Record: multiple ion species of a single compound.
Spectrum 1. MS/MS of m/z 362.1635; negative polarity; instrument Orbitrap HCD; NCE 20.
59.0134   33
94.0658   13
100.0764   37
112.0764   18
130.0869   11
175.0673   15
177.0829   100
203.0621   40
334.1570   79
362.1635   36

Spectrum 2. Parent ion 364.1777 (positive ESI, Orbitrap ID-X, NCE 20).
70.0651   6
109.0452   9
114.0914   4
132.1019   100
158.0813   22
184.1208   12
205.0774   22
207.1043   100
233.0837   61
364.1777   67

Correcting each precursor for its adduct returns 363.1708 from 362.1635 as [M-H]-; 363.1704 from 364.1777 as [M+H]+.
formula: C17H22FN5O3
fragments: from the [M-H]- precursor, 175.0673 C10H8FN2-; 112.0764 C6H10NO-; 100.0764 C5H10NO-; 94.0658 C6H8N-; 59.0134 C2H3O2-
smiles: Cc1c(NC(=O)N2CC(C)OC(CO)C2)nnn1Cc1cccc(F)c1
